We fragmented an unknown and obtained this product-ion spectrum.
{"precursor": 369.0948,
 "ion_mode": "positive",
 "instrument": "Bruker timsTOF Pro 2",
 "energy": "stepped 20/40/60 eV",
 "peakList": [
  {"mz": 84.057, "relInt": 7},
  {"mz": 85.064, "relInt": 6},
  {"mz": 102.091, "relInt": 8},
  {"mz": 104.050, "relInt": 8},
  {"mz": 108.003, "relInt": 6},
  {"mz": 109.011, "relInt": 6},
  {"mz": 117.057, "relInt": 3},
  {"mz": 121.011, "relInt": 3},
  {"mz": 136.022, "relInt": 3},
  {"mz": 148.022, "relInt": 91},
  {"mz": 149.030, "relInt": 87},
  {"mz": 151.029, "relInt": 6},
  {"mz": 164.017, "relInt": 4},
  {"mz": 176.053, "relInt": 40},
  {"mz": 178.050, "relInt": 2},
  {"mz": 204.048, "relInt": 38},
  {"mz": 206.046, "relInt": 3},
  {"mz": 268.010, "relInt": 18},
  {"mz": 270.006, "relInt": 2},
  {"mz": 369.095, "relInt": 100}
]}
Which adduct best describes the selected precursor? [M+H]+
Formula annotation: C16H20N2O4S2
Please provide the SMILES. CC(C(=O)NCC1CCCO1)S(=O)(=O)Cc1nc2ccccc2s1
Known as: 2-[(1,3-benzothiazol-2-yl)methanesulfonyl]-N-[(oxolan-2-yl)methyl]propanamide
